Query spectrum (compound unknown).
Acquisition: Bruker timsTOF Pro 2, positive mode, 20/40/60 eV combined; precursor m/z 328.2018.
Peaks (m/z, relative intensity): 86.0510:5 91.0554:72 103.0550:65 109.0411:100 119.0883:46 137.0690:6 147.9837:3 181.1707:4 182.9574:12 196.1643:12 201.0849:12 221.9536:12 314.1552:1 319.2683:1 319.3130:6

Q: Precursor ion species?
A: [M+H]+
Q: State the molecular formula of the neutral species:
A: C19H25N3O2
Q: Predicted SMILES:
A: Cc1cccc2c1OCCC2NC(=O)c1cc(C)n(C(C)(C)C)n1
